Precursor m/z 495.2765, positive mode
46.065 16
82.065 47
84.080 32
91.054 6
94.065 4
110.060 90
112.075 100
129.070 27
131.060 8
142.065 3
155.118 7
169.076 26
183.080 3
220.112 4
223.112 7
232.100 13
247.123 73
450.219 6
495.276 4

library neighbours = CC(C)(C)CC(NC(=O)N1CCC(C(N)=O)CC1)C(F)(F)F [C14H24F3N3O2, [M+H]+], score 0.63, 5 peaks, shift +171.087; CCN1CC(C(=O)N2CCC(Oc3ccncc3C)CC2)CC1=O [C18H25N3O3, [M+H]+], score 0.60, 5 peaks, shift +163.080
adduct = [M+H]+
neutral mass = 494.2682
formula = C31H34N4O2
groups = amide, secondary amine, benzene ring, pyrazole
smiles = [nH]1ncc2cc(C(=C(CC)c3ccccc3)c3ccc(OCCNCC=CC(=O)N(C)C)cc3)ccc12
instrument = Orbitrap ID-X
collision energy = NCE 20/30/60 merged
